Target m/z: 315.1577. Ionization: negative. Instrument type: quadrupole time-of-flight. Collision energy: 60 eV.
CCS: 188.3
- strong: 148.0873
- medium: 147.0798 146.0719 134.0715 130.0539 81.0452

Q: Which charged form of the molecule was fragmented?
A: [M-H]-
Q: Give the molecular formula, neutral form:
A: C15H20N6O2
Q: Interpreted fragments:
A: 148.0873 C8H10N3-, 146.0719 C8H8N3-, 134.0715 C7H8N3-, 130.0539 C8H6N2-, 81.0452 C4H5N2-
Q: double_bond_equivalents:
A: 9
Q: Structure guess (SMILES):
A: Cn1cncc1C(=O)NCC1CCC(c2nc(C3CC3)n[nH]2)O1
Q: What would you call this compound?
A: N-{[(2R,5S)-5-(3-cyclopropyl-1H-1,2,4-triazol-5-yl)oxolan-2-yl]methyl}-1-methyl-1H-imidazole-5-carboxamide
